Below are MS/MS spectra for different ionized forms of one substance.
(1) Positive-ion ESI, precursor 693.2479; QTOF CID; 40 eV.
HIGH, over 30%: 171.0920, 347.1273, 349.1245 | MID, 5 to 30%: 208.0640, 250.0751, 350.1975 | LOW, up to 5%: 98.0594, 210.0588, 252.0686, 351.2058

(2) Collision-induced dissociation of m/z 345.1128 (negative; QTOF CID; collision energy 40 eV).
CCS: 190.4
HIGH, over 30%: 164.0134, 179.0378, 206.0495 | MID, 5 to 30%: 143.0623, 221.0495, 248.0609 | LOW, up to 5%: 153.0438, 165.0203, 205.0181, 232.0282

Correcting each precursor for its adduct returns 346.1203 from 693.2479 as [2M+H]+, 346.1201 from 345.1128 as [M-H]-.
Formula: C17H19ClN4O2
Fragments: from the [M-H]- precursor, 248.0609 C12H11ClN3O-; 232.0282 C11H7ClN3O-; 206.0495 C10H9ClN3-; 179.0378 C9H8ClN2-; 143.0623 C9H7N2-
Smiles: Cc1c(NC(=O)CC2CCCC(=O)N2)cnn1-c1cccc(Cl)c1
